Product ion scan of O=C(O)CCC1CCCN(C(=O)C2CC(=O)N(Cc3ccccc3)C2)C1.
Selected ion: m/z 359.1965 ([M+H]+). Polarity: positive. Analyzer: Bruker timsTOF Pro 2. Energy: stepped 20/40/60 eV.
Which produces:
91.055;999 <C7H7+>
96.082;47 <C6H10N+>
120.082;88 <C8H10N+>
140.108;368 <C8H14NO+>
240.124;287 <C12H18NO4+>
341.187;32 <C20H25N2O3+>
359.197;630 <C20H27N2O4+>
